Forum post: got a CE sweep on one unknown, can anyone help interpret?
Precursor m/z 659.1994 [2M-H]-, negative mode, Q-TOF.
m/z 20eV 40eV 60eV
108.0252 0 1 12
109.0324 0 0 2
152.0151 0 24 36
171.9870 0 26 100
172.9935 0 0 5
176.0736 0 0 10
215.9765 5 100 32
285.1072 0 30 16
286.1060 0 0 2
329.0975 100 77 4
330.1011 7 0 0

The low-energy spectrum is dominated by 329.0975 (C14H18FN2O4S-), the high-energy spectrum by 171.9870 (C6H3FNO2S-).
FRAGMENTS	329.0975 C14H18FN2O4S-; 171.9870 C6H3FNO2S-; 152.0151 C7H3FNO2-; 108.0252 C6H3FN-
FORMULA	C14H19FN2O4S
SMILES	CN(C1CCCCC1)S(=O)(=O)Nc1ccc(F)c(C(=O)O)c1
